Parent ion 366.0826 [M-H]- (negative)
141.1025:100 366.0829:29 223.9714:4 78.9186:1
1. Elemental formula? C16H22BrN3O2
2. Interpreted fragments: 223.9714 C9H7BrNO-, 141.1025 C7H13N2O-
3. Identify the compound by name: N-[(1R)-1-(4-bromophenyl)ethyl]-3-(carbamoylmethyl)piperidine-1-carboxamide
4. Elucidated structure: CC(NC(=O)N1CCCC(CC(N)=O)C1)c1ccc(Br)cc1
5. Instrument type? Bruker timsTOF Pro 2
6. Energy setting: 20/40/60 eV combined
7. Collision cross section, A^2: 181.4
